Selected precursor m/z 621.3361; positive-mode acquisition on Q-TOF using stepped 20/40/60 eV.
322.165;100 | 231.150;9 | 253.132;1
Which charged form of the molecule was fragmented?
[2M+Na]+
What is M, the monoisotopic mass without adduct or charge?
299.1746
Molecular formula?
C16H21N5O
What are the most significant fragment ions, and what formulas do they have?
322.165 C16H21N5NaO+; 231.150 C14H19N2O+
What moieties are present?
amide, tertiary amine, benzene ring, piperidine
Please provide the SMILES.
NC(=O)c1cccc(CN2CCCCC2Cn2ccnn2)c1
Identified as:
3-({2-[(1H-1,2,3-triazol-1-yl)methyl]piperidin-1-yl}methyl)benzamide
